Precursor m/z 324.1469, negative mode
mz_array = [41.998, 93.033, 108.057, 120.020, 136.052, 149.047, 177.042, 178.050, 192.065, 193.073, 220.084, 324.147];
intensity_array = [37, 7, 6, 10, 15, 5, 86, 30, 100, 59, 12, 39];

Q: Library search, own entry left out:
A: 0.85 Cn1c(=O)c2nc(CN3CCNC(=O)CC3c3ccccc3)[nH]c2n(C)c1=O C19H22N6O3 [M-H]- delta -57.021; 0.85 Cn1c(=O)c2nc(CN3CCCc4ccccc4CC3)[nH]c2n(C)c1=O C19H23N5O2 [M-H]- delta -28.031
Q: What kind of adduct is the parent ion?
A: [M-H]-
Q: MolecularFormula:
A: C17H19N5O2
Q: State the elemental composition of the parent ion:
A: C17H18N5O2-
Q: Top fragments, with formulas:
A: 220.084 C9H10N5O2-; 193.073 C8H9N4O2-; 192.065 C8H8N4O2-; 178.050 C7H6N4O2-; 177.042 C7H5N4O2-; 149.047 C6H5N4O-; 41.998 CNO-
Q: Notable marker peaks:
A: 41.998 = cyanate
Q: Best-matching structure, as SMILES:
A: Cn1c(=O)c2[nH]c(CN3CCc4ccccc4C3)nc2n(C)c1=O
Q: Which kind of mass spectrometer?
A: Orbitrap ID-X, MSn scans merged into one pseudo-MS2
Q: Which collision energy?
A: stepped or merged NCE 20/40/45/60
